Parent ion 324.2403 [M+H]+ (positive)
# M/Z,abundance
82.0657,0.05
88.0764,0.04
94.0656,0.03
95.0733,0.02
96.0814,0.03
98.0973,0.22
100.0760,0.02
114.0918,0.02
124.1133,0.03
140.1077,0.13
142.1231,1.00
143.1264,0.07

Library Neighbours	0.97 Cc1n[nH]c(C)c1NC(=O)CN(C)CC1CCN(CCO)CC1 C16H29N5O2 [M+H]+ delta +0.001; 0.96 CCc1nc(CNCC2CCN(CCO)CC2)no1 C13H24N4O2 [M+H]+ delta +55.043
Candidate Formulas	C13H30FN5O3 (-0.8 ppm), C14H34N3O3P (-2.3 ppm), C16H29N5O2 (+2.8 ppm), C13H33N5O2S (-7.7 ppm); 9 CHNOPSFCl formulas within 10 ppm
Formula	C16H29N5O2
Smiles	Cc1cc(NC(=O)CN(C)CC2CCN(CCO)CC2)n(C)n1
Name	N-(1,3-dimethyl-1H-pyrazol-5-yl)-2-({[1-(2-hydroxyethyl)piperidin-4-yl]methyl}(methyl)amino)acetamide
Instrument	Bruker timsTOF Pro 2
Collision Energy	60 eV
Ccs	177.8
